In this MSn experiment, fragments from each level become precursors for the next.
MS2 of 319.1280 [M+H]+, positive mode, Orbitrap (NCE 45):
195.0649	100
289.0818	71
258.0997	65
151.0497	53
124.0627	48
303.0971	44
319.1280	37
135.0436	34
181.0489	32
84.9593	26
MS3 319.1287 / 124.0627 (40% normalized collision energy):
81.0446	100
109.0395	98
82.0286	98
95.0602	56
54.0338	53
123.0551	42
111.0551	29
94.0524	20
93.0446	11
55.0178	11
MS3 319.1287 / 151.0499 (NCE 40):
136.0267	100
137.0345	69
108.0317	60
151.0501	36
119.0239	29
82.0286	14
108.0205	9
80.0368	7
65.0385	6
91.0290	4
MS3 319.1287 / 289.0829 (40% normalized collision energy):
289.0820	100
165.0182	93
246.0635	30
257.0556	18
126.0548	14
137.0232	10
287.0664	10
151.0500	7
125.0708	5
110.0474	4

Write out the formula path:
C16H19N2O5+, minus C10H11O4 gives C6H8N2O+
C16H19N2O5+, minus C9H12O3 gives C7H7N2O2+
C16H19N2O5+, minus C2H6 gives C14H13N2O5+
Question: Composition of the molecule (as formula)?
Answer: C16H18N2O5
Question: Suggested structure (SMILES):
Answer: COc1ccc(NC(=O)c2cc(OC)c(OC)c(OC)c2)cn1
